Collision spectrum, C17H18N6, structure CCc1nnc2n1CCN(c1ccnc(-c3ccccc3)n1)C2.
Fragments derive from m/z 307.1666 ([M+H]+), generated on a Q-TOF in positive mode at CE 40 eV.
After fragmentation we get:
abundant (> 30 %)	198.1030
less abundant (5–30 %)	70.0658,95.0606,104.0501,110.0718,155.0609,171.0915,172.0896,184.0874,196.0876,210.1033,307.1672
low abundance (≤ 5 %)	109.0759,136.0876,157.0762,159.0920,170.0846,183.0916,253.1454,264.1255
Collision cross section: 181.1
